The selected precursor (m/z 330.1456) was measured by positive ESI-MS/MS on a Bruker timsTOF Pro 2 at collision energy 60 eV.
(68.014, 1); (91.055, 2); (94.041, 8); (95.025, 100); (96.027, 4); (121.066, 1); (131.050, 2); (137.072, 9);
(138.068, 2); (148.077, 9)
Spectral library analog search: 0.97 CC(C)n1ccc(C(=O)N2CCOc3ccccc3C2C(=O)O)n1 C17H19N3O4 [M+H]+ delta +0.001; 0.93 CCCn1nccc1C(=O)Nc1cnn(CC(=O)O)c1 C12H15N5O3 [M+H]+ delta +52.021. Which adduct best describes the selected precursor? [M+H]+. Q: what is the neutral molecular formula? C17H19N3O4. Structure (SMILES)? CC(C)n1cnc(C(=O)N2CCOc3ccccc3C2C(=O)O)c1.
